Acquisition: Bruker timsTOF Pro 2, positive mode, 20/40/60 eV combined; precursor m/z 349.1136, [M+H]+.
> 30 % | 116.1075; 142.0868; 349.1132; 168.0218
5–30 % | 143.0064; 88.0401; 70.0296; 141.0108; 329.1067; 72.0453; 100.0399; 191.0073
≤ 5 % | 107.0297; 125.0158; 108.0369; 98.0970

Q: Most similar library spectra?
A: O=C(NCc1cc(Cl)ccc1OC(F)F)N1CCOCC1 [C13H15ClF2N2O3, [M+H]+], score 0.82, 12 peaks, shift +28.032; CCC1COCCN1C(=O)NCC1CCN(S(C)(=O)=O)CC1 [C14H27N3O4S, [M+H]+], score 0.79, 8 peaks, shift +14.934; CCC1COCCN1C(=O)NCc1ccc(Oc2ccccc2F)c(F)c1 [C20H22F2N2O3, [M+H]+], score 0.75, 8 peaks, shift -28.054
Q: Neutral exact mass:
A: 348.1052
Q: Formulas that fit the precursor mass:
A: C15H19ClF2N2O3 (+3.2 ppm), C9H21ClN4O8 (+4.4 ppm), C16H22F2O2S2 (+9.8 ppm); 101 CHNOPSFCl formulas within 10 ppm
Q: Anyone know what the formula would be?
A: C15H19ClF2N2O3
Q: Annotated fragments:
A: 329.1067 C15H19ClFN2O3+, 191.0073 C8H6ClF2O+, 142.0868 C7H12NO2+, 116.1075 C6H14NO+, 100.0399 C4H6NO2+, 88.0401 C3H6NO2+, 72.0453 C3H6NO+, 70.0296 C3H4NO+
Q: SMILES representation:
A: CCC1COCCN1C(=O)NCc1cc(Cl)ccc1OC(F)F
